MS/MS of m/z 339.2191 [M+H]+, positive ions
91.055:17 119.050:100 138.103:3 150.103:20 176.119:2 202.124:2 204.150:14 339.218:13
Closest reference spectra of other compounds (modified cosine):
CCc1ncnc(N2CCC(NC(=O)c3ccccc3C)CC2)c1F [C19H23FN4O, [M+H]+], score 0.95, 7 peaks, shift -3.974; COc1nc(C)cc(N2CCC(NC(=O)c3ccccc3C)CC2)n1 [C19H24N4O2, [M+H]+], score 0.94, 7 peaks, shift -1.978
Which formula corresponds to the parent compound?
C20H26N4O
Record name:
2-methyl-N-{1-[2-(propan-2-yl)pyrimidin-4-yl]piperidin-4-yl}benzamide
Molecular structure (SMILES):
Cc1ccccc1C(=O)NC1CCN(c2ccnc(C(C)C)n2)CC1
Instrument:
Bruker timsTOF Pro 2
Which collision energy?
40 eV
Collision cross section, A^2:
191.0
